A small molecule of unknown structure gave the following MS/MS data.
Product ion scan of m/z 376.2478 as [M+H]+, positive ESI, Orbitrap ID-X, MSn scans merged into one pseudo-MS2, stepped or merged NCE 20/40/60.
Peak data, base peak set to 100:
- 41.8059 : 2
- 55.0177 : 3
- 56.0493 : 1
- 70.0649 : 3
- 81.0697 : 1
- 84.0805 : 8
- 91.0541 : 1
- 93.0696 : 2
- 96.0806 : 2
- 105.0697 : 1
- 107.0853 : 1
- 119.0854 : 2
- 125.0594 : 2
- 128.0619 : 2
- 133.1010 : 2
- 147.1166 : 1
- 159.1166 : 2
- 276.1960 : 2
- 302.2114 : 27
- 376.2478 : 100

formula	C22H33NO4
smiles	CCC1C2CCCCN3C(C4CC(C)C(=O)O4)CC(C4C(C)C(=O)OC14)C23
